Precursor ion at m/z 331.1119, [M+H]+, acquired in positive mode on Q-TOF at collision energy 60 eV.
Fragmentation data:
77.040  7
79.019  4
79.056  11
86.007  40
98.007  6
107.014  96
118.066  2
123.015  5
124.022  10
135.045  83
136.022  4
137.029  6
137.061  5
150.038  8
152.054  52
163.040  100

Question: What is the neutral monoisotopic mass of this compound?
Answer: 330.1038
Question: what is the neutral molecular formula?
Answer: C17H18N2O3S
Question: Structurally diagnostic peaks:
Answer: 77.040 = phenyl
Question: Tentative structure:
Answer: O=C(NC1(c2nccs2)CCCC1)c1ccc2c(c1)OCCO2
Question: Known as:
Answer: N-[1-(1,3-thiazol-2-yl)cyclopentyl]-2,3-dihydro-1,4-benzodioxine-6-carboxamide
